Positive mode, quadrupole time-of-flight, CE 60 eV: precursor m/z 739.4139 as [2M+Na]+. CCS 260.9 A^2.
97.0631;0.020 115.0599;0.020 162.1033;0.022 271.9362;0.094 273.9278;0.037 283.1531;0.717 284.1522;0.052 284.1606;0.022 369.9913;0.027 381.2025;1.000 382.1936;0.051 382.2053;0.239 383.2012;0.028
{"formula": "C18H26N6O2", "groups": "alcohol, tertiary amine, piperidine", "smiles": "Cc1noc(CC2(O)CCCN(Cc3nnc(C4CC4)n3C3CC3)C2)n1", "name": "1-[(4,5-dicyclopropyl-4H-1,2,4-triazol-3-yl)methyl]-3-[(3-methyl-1,2,4-oxadiazol-5-yl)methyl]piperidin-3-ol"}
